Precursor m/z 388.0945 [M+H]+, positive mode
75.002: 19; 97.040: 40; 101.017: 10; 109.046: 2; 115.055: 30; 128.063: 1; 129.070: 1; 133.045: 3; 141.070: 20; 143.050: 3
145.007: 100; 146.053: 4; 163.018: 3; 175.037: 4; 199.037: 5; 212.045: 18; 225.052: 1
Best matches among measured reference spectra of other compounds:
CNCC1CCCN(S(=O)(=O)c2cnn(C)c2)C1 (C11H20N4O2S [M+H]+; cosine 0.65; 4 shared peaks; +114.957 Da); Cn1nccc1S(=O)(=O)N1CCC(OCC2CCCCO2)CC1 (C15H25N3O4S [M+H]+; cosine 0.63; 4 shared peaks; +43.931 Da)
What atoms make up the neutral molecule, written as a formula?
C16H16F3N3O3S
Which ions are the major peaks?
199.037 C10H6F3O+, 145.007 C4H5N2O2S+, 143.050 C10H7O+, 141.070 C11H9+
Rings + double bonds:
9
Which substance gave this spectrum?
1-[(1-methyl-1H-pyrazol-3-yl)sulfonyl]-4-[3-(trifluoromethoxy)phenyl]-1,2,3,6-tetrahydropyridine
Identify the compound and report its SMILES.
Cn1ccc(S(=O)(=O)N2CC=C(c3cccc(OC(F)(F)F)c3)CC2)n1
Which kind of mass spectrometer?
Bruker timsTOF Pro 2
CE:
60 eV
Collision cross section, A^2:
264.9
